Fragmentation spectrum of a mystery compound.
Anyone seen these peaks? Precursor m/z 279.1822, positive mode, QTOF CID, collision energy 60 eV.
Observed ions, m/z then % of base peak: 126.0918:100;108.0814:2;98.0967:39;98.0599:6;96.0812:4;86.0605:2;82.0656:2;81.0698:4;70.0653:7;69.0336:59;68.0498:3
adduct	[M+H]+
formula	C14H22N4O2
groups	amide; lactam; pyrazole
smiles	CCc1[nH]nc(NC(=O)C(CC)N2CCCC2=O)c1C
